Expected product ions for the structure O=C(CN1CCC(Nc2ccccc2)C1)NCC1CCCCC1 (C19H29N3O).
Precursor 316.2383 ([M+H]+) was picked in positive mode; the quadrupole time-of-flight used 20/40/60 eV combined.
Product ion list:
(82.065 45),(104.050 16),(118.066 14),(132.081 45),(147.093 10),(175.124 45),(223.181 27),(316.239 100)
